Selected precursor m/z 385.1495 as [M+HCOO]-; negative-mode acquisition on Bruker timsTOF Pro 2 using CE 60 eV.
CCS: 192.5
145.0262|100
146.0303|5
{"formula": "C16H19F3N4O", "precursor_ion": "C17H20F3N4O3-", "smiles": "CC(NC(=O)NCCc1ccnn1C)c1ccc(C(F)(F)F)cc1"}
